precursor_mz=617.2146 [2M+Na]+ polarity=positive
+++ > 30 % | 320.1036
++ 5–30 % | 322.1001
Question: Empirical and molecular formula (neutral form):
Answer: C15H20ClNO3
Question: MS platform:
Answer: Bruker timsTOF Pro 2
Question: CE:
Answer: 20 eV
Question: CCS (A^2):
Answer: 249.8
